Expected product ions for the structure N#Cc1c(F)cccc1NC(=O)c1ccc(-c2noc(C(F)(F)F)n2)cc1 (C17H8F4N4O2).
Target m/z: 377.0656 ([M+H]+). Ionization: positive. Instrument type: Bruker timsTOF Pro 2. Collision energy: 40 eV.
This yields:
         m/z  intensidade   atribuição
--------------------------------------
     90.0347            4
    144.0334            5
    145.0400            4     C8H5N2O+
    163.0309            8
    185.0324            4    C8H4F3N2+
    213.0282            7
    241.0226          100 C10H4F3N2O2+
    307.0649            4  C16H8FN4O2+
CCS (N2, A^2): 183.4
